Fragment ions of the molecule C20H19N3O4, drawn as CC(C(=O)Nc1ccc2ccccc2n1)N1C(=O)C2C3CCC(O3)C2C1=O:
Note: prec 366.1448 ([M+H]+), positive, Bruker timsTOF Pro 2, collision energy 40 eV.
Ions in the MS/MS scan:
70.029:12 79.055:16 97.065:13 107.050:8 123.044:5 145.077:39 176.071:9 194.082:100
CCS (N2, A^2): 183.3
